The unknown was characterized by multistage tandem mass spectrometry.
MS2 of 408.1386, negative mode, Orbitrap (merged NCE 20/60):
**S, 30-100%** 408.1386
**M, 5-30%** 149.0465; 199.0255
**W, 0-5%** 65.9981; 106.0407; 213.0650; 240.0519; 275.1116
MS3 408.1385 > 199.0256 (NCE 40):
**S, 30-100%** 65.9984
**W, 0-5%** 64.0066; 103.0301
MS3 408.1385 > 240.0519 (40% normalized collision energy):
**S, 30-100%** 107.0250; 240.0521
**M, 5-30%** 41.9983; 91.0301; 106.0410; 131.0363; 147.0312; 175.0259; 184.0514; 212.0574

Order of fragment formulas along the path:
C17H17F3N7O2- -(C6H11F3N2)-> C11H6N5O2-
{"adduct": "[M-H]-", "formula": "C17H18F3N7O2", "smiles": "Cc1c(C(=O)N2CCN(CC(F)(F)F)CC2)cnn1-c1nn2cccc2c(=O)[nH]1"}
